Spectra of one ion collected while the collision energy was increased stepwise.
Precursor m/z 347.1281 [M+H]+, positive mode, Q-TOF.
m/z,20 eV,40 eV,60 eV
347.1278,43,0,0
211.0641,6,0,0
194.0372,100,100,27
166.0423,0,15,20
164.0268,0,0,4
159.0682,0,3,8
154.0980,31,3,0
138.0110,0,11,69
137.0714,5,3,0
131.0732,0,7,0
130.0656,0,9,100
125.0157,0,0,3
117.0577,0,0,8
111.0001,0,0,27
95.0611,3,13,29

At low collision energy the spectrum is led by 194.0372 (C10H9ClNO+); at high energy, 130.0656 (C9H8N+) takes over.
1. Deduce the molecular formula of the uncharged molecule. C17H19ClN4O2
2. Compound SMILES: Cn1cc(CCC(=O)NC2CC(=O)N(c3ccccc3Cl)C2)cn1
